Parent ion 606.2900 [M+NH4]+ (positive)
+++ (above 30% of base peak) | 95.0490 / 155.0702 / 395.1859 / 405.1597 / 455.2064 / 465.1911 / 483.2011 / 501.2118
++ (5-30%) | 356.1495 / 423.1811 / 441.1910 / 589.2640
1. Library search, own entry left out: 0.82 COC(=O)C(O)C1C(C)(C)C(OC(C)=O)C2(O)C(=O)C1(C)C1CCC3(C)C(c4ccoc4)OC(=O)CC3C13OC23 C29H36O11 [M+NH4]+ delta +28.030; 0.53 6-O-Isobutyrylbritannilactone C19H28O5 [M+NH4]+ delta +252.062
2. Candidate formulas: C31H40O11 (-1.5 ppm), C23H42ClFN4O10 (-2.0 ppm), C33H42F2O3S2 (+3.1 ppm); 269 CHNOPSFCl formulas within 5 ppm
3. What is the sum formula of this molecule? C31H40O11
4. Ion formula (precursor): C31H44NO11+
5. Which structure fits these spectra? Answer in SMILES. COC(=O)C(O)C1C(C)(C)C(OC(=O)C(C)C)C2(O)C(=O)C1(C)C1CCC3(C)C(c4ccoc4)OC(=O)CC3C13OC23
6. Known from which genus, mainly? Swietenia
7. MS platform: Orbitrap ID-X
8. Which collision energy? NCE 15
